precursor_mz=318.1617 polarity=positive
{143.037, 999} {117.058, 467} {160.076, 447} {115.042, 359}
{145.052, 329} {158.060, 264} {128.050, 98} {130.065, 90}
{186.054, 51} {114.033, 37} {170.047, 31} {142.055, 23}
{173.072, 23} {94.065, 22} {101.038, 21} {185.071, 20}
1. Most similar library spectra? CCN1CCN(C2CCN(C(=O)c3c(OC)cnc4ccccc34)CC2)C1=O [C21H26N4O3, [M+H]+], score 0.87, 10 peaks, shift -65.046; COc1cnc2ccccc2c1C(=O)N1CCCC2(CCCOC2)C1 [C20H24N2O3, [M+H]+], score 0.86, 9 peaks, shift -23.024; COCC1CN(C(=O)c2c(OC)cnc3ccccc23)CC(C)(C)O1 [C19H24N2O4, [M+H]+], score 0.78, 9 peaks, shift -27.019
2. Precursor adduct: [M+H]+
3. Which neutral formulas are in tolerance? C10H20FN9S (-0.7 ppm), C17H20FN3O2 (+1.5 ppm), C9H25ClFN7S (-6.5 ppm); 30 CHNOPSFCl formulas within 10 ppm
4. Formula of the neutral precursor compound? C17H20FN3O2
5. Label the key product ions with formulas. 160.076 C10H10NO+, 158.060 C10H8NO+, 145.052 C9H7NO+, 143.037 C9H5NO+, 130.065 C9H8N+, 128.050 C9H6N+, 117.058 C5H8FNO+, 115.042 C8H5N+
6. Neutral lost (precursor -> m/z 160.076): C7H11FN2O
7. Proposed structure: COc1cnc2ccccc2c1C(=O)N1CCNCC(C)(F)C1
8. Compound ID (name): 4-(6-fluoro-6-methyl-1,4-diazepane-1-carbonyl)-3-methoxyquinoline
9. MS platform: Bruker timsTOF Pro 2
10. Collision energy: 60 eV
11. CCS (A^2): 171.2
